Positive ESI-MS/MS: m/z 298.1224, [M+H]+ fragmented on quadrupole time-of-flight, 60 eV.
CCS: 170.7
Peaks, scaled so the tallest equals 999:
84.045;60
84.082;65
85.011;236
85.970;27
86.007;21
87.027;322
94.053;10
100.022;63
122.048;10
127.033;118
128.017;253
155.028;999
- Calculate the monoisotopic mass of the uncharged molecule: 297.1147
- What's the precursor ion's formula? C13H20N3O3S+
- Assign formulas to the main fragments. 155.028 C6H7N2OS+; 127.033 C5H7N2S+; 100.022 C4H6NS+; 84.082 C5H10N+; 84.045 C4H6NO+
- Which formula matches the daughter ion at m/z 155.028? C6H7N2OS+
- Loss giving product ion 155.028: C7H13NO2
- Telltale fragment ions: 84.082 = tetrahydropyridinium (piperidine type)
- So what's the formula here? C13H19N3O3S
- How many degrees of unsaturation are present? 6
- Which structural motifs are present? amide, methoxy, piperidine, thiazole
- Name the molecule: N-(4,5-dimethyl-1,3-thiazol-2-yl)-2-(3-methoxypiperidin-1-yl)-2-oxoacetamide
- Suggested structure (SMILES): COC1CCCN(C(=O)C(=O)Nc2nc(C)c(C)s2)C1
